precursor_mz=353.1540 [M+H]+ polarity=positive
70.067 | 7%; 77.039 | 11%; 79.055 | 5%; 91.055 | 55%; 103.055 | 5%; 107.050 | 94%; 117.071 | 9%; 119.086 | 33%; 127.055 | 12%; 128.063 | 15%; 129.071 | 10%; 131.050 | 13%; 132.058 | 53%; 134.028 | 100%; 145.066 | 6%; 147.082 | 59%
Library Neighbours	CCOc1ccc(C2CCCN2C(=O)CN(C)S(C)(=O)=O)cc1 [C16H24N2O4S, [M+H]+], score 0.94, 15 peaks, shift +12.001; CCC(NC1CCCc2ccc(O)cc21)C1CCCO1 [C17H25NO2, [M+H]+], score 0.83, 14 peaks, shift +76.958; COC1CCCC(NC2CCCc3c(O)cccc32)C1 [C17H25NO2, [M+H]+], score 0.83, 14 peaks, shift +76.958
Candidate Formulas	C17H22ClFN4O (+0.3 ppm), C10H21F5N6S (-0.4 ppm), C17H24N2O4S (+3.0 ppm), C12H24F4N2O3S (+6.7 ppm), C23H19F3 (+8.1 ppm); 69 CHNOPSFCl formulas within 10 ppm
Formula	C17H24N2O4S
Groups	amide; sulfonamide; benzene ring; pyrrolidine
Smiles	CCOc1ccc(C2CCCN2C(=O)CN2CCCS2(=O)=O)cc1
Instrument	Bruker timsTOF Pro 2
Collision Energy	60 eV
